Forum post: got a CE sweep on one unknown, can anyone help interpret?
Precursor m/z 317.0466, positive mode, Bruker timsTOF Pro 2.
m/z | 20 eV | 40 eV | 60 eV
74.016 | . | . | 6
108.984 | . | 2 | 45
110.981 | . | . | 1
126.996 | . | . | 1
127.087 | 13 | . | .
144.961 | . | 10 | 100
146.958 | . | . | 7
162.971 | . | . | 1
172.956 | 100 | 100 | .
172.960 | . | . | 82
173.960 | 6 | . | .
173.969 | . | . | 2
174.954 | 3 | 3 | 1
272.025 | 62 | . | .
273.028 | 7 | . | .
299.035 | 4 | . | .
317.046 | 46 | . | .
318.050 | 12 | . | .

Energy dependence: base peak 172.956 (C7H3Cl2O+) at low CE -> 144.961 (C6H3Cl2+) at high CE.
1. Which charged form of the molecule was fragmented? [M+H]+
2. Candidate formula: C13H14Cl2N2O3
3. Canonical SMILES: NC(=O)C1(O)CCCN(C(=O)c2ccc(Cl)cc2Cl)C1
